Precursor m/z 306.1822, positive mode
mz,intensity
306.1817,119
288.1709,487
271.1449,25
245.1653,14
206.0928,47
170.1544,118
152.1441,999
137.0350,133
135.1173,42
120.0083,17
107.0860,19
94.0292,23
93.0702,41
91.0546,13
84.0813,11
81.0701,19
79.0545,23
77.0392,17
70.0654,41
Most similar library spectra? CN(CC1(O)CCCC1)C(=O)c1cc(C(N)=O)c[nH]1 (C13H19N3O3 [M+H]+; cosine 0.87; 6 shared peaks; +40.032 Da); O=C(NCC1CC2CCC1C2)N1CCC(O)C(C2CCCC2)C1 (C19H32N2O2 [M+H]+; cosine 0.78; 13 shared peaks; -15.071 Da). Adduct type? [M+H]+. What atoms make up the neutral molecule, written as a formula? C16H23N3O3. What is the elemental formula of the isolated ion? C16H24N3O3+. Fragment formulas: 288.1709 C16H22N3O2+, 206.0928 C10H12N3O2+, 170.1544 C10H20NO+, 152.1441 C10H18N+, 137.0350 C6H5N2O2+, 135.1173 C10H15+, 93.0702 C7H9+, 70.0654 C4H8N+. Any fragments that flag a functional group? 70.0654 = pyrrolinium (proline/pyrrolidine immonium). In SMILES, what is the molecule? NC(=O)c1c[nH]c(C(=O)N2CCCC2C2CCCCC2O)c1. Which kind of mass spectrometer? Bruker timsTOF Pro 2. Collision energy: stepped 20/40/60 eV.
